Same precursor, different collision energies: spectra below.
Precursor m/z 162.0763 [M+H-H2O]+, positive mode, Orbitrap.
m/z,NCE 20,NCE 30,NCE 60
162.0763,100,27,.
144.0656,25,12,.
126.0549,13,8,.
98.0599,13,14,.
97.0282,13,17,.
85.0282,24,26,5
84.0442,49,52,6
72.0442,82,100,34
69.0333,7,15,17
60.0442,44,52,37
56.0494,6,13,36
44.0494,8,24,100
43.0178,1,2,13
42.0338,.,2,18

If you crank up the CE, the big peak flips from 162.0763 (C6H12NO4+) to 44.0494 (C2H6N+).
1. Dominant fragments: 144.0656 C6H10NO3+; 126.0549 C6H8NO2+; 98.0599 C5H8NO+; 97.0282 C5H5O2+; 85.0282 C4H5O2+; 84.0442 C4H6NO+; 72.0442 C3H6NO+; 69.0333 C4H5O+
2. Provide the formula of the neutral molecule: C6H13NO5
3. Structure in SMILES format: NC(C=O)C(O)C(O)C(O)CO
